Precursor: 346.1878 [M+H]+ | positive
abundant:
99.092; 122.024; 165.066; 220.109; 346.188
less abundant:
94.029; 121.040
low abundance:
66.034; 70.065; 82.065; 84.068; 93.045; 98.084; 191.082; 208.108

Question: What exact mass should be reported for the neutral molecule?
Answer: 345.1801
Question: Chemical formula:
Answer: C17H23N5O3
Question: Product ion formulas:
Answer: 220.109 C11H14N3O2+, 191.082 C10H11N2O2+, 165.066 C8H9N2O2+, 122.024 C6H4NO2+, 121.040 C6H5N2O+, 99.092 C5H11N2+, 94.029 C5H4NO+, 70.065 C4H8N+
Question: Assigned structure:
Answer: CC(C)(C)c1nc(CN2CCN(C(=O)c3cccnc3O)CC2)no1
Question: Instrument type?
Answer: Bruker timsTOF Pro 2
Question: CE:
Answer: 20/40/60 eV combined
Question: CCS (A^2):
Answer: 184.8
